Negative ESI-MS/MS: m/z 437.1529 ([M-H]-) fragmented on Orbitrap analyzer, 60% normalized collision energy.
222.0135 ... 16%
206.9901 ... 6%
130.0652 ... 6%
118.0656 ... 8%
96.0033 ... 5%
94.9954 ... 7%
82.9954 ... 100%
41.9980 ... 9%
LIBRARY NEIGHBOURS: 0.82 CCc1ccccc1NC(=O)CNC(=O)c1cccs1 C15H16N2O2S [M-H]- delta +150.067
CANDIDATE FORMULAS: C13H26ClF3N6O5 (-0.8 ppm), C18H31ClN2O6S (+2.4 ppm), C24H26N2O4S (-2.6 ppm), C11H25F3N8O5S (-4.3 ppm); 117 CHNOPSFCl formulas within 5 ppm
FORMULA: C24H26N2O4S
PRECURSOR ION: C24H25N2O4S-
FRAGMENTS: 130.0652 C9H8N-; 118.0656 C8H8N-; 94.9954 C5H3S-; 82.9954 C4H3S-; 41.9980 CNO-
SMILES: COc1cc(C(=O)NCC(c2cccs2)N2CCc3ccccc32)cc(OC)c1OC
